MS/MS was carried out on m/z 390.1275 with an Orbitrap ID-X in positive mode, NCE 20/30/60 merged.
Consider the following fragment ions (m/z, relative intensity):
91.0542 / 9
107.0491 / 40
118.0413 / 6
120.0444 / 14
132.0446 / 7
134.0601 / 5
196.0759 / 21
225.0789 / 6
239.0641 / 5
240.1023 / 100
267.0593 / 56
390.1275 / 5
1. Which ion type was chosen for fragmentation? [M+H]+
2. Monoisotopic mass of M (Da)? 389.1198
3. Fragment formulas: 267.0593 C15H11N2OS+, 107.0491 C7H7O+, 91.0542 C7H7+
4. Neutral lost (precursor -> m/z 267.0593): C7H9NO
5. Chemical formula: C22H19N3O2S
6. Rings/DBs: 15
7. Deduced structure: COc1ccccc1-c1nc(=Nc2ccccc2)sn1-c1ccccc1OC
